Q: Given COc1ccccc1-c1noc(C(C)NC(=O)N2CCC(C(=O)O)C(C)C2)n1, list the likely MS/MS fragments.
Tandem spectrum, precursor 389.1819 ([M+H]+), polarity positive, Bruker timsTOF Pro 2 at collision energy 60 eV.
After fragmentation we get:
79.0545: 31
81.0703: 100
82.0294: 14
96.0815: 17
98.0972: 44
124.0764: 72
128.0722: 12
142.0873: 19
